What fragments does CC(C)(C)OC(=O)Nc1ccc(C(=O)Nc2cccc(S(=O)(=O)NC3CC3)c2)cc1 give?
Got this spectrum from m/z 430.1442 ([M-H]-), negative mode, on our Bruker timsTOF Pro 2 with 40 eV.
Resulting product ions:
210.0799:100 211.0542:3 236.0594:25 237.0338:4 275.0501:8 330.0929:70 356.0725:18 374.0835:6
Ion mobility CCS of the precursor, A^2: 218.3
